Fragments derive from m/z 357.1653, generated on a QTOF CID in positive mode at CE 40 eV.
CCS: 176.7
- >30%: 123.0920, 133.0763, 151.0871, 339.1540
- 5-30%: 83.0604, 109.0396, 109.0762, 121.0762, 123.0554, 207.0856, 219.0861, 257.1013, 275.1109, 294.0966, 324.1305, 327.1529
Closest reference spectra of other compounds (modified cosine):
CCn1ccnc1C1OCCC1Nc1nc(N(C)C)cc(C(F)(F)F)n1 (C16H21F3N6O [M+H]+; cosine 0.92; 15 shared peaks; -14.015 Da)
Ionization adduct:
[M+H]+
Neutral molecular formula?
C15H19F3N6O
Fragmentation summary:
339.1540 C15H18F3N6+, 327.1529 C14H18F3N6+, 275.1109 C11H14F3N4O+, 207.0856 C7H10F3N4+, 151.0871 C8H11N2O+, 133.0763 C8H9N2+, 123.0920 C7H11N2+, 121.0762 C7H9N2+
List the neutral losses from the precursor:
H2O (water) to 339.1540, CH2O (formaldehyde) to 327.1529
Any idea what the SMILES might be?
CN(C)c1cc(C(F)(F)F)nc(NC2CCOC2c2nccn2C)n1
